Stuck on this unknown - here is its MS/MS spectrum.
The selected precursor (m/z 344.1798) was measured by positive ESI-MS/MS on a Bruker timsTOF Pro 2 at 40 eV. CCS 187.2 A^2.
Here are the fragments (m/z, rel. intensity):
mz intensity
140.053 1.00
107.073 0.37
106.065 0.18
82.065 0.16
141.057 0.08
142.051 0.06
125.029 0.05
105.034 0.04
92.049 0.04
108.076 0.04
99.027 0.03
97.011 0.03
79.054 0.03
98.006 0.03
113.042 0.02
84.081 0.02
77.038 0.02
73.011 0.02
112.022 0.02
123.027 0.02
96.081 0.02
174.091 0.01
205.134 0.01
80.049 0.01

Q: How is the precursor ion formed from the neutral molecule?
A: [M+H]+
Q: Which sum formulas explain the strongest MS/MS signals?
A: 140.053 C7H10NS+; 125.029 C6H7NS+; 107.073 C7H9N+; 106.065 C7H8N+; 105.034 C7H5O+; 97.011 C5H5S+; 92.049 C6H6N+; 82.065 C5H8N+
Q: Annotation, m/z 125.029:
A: C6H7NS+
Q: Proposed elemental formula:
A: C19H25N3OS
Q: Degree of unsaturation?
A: 9
Q: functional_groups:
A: amide, tertiary amine, benzene ring, piperidine, thiazole
Q: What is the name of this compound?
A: N-(1-{[2-(propan-2-yl)-1,3-thiazol-5-yl]methyl}piperidin-4-yl)benzamide
Q: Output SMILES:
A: CC(C)c1ncc(CN2CCC(NC(=O)c3ccccc3)CC2)s1
